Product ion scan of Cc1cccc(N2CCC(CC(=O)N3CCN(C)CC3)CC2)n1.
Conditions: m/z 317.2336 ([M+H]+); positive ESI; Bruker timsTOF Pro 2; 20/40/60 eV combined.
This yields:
#peak_mz,Rel. Int.,Annotation
83.049,0.05,C5H7O+
92.050,0.08,C6H6N+
99.092,0.03,C5H11N2+
101.108,0.20,C5H13N2+
108.069,0.07,C6H8N2+
121.077,0.10,C7H9N2+
127.088,0.02,C6H11N2O+
135.093,0.03,C8H11N2+
173.108,0.56,C11H13N2+
209.165,0.06,C12H21N2O+
217.134,0.25,C13H17N2O+
317.234,1.00,C18H29N4O+
